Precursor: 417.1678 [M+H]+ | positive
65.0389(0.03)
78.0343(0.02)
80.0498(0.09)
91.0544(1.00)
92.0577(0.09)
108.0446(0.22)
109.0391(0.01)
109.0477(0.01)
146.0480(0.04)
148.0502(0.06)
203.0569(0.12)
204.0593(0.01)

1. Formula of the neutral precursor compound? C22H20N6O3
2. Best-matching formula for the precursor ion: C22H21N6O3+
3. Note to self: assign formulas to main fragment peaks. 203.0569 C9H7N4O2+, 108.0446 C6H6NO+, 91.0544 C7H7+, 80.0498 C5H6N+
4. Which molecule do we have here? N-{[2-(benzyloxy)pyridin-3-yl]methyl}-5-methyl-1-(6-oxo-1,6-dihydropyridazin-3-yl)-1H-pyrazole-4-carboxamide
5. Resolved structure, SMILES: Cc1c(C(=O)NCc2cccnc2OCc2ccccc2)cnn1-c1ccc(=O)[nH]n1
6. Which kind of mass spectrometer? Bruker timsTOF Pro 2
7. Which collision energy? 60 eV
8. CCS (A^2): 203.5
